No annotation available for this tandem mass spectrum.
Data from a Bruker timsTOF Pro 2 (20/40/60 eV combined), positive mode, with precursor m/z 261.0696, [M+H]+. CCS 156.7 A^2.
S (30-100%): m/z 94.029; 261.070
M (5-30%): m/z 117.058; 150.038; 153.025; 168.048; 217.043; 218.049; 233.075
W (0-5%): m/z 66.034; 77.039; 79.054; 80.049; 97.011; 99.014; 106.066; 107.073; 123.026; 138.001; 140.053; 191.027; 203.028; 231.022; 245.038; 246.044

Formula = C13H12N2O2S
Smiles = CC(C)c1csc2nc(-c3ccoc3)[nH]c(=O)c12
